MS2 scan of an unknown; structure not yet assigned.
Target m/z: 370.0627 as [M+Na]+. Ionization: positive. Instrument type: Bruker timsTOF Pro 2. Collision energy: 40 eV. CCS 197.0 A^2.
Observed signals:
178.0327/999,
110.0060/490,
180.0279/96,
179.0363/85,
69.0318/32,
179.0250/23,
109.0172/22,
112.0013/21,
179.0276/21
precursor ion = C19H13N3NaO2S+
formula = C19H13N3O2S
rdbe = 15
groups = nitrile, benzene ring, pyridine, thiophene
smiles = Cc1oc(-c2cccs2)nc1Cn1cc(C#N)c(=O)c2ccccc21
